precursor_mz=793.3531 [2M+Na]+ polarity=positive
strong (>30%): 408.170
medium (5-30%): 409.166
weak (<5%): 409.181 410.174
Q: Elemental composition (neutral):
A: C21H24FN3O3
Q: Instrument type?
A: Bruker timsTOF Pro 2
Q: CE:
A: 20/40/60 eV combined
Q: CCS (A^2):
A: 286.8
